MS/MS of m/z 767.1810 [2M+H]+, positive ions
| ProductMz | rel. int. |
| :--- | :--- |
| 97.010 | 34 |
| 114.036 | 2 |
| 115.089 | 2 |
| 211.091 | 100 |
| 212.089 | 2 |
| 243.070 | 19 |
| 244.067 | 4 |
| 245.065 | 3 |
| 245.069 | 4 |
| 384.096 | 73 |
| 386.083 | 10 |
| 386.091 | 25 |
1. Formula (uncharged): C17H19ClFN3O2S
2. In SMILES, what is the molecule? CCN(CC(=O)NCc1cccs1)CC(=O)Nc1cc(Cl)ccc1F
3. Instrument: Bruker timsTOF Pro 2
4. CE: 40 eV
5. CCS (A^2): 259.9
